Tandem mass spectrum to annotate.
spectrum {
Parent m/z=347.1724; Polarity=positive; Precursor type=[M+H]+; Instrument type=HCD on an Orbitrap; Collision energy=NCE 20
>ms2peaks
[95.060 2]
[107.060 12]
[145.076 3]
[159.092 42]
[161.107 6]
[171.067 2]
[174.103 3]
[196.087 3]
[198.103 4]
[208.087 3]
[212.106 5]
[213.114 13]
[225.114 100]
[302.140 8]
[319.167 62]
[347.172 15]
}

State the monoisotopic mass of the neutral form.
346.1654
Precursor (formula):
C18H19N8+
Assigned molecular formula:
C18H18N8
Unsaturation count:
14
Functional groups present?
benzene ring, pyridine, pyrrolidine
Structure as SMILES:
c1ccc(NCC2CCN(c3nc4ccccc4n4nnnc34)C2)nc1
